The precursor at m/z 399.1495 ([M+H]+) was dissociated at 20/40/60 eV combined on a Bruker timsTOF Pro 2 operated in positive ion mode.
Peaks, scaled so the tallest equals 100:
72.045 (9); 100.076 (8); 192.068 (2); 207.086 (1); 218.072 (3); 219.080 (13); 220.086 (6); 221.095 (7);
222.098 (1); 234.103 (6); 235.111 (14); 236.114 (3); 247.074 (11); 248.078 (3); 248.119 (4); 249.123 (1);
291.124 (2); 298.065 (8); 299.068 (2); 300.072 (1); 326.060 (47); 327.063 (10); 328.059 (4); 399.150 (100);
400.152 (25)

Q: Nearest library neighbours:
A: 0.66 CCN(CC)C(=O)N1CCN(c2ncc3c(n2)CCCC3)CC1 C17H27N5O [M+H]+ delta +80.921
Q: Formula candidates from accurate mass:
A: C14H21F3N4O6 (+2.3 ppm), C20H22N4O3S (+2.4 ppm), C16H26Cl2F2N4O (-7.4 ppm), C12H20F6N4O4 (+8.4 ppm); 145 CHNOPSFCl formulas within 10 ppm
Q: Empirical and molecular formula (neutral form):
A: C20H22N4O3S
Q: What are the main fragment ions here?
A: 326.060 C16H12N3O3S+, 298.065 C15H12N3O2S+, 100.076 C5H10NO+, 72.045 C3H6NO+
Q: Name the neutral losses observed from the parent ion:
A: C4H11N (diethylamine) to 326.060
Q: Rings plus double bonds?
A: 12
Q: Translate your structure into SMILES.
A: C(C)N(CC)C(=O)c1ccc(Nc2ncnc3ccc(S(C)(=O)=O)cc23)cc1
